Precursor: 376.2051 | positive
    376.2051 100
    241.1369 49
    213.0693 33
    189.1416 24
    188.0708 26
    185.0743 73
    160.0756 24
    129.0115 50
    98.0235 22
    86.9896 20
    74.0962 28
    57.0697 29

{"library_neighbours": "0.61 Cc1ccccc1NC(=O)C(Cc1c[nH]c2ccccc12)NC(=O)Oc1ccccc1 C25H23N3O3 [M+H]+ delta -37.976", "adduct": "[M+H]+", "formula": "C20H29N3O2S", "groups": "amide, lactam, thioether, benzene ring", "smiles": "CCCCN=C1SC(CC(=O)Nc2cccc(C)c2)C(=O)N1CCCC", "instrument": "Orbitrap ID-X", "collision_energy": "merged NCE 20/30/45/60"}
